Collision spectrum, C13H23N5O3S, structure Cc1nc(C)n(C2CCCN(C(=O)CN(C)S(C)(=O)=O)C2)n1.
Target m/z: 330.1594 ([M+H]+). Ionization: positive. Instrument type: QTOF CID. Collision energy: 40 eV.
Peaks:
    233.0967  4
    190.0541  2
    162.0585  11
    154.1104  9
    153.1026  9
    124.0228  3
    122.0273  100
    112.0766  13
    98.0715  15
    84.0812  31
Collision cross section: 165.8
